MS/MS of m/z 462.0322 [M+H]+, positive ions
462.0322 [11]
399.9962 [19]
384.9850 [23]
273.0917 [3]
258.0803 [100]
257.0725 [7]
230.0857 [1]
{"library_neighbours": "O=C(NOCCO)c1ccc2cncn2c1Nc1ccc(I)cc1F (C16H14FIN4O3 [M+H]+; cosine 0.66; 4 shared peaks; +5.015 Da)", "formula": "C16H17FIN3O4", "fragments": "399.9962 C14H12FIN3O2+, 384.9850 C14H11FIN2O2+, 258.0803 C14H11FN2O2+", "smiles": "Cc1cc(C(=O)NOCCO)c(Nc2ccc(I)cc2F)n(C)c1=O", "instrument": "Orbitrap ID-X", "collision_energy": "NCE 20"}
